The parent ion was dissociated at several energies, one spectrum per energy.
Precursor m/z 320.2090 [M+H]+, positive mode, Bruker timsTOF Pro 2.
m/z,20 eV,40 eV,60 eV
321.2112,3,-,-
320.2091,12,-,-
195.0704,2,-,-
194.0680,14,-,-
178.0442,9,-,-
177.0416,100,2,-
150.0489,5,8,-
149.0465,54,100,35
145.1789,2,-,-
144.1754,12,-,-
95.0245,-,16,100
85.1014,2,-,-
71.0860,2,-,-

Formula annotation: C16H25N5O2
Write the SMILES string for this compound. CC(C)CC(CC(C)C)NC(=O)Cn1ncn2nccc2c1=O
Identity: N-(2,6-dimethylheptan-4-yl)-2-{4-oxo-4H,5H-pyrazolo[1,5-d][1,2,4]triazin-5-yl}acetamide
